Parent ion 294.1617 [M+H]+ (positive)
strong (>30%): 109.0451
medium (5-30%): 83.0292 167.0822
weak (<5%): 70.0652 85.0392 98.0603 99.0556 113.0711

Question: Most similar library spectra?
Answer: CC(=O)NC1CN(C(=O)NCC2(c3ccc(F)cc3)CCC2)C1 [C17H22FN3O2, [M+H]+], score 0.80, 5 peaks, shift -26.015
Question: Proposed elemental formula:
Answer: C15H20FN3O2
Question: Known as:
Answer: 3-[3-(3-fluorophenyl)-2-methylpropanamido]pyrrolidine-1-carboxamide
Question: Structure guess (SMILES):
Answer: CC(Cc1cccc(F)c1)C(=O)NC1CCN(C(N)=O)C1
Question: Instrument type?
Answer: Bruker timsTOF Pro 2
Question: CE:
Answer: 60 eV
Question: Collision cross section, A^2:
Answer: 160.2
